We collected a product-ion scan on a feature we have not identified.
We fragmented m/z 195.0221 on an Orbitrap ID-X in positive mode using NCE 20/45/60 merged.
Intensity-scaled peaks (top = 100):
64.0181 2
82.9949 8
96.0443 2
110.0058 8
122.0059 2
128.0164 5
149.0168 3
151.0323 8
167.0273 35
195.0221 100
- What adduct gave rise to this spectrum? [M+H]+
- Chemical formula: C8H6N2O2S
- SMILES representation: Cc1nsc2ncc(C(=O)O)cc12
